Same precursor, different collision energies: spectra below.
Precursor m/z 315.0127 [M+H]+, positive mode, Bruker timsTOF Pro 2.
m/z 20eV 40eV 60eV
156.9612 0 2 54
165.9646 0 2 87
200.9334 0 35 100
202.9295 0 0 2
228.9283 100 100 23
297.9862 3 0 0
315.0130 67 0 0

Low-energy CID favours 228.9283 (C9H3Cl2OS+), whereas high-energy CID favours 200.9334 (C8H3Cl2S+).
{"formula": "C13H12Cl2N2OS", "smiles": "NC1CCN(C(=O)c2sc3cc(Cl)ccc3c2Cl)C1"}
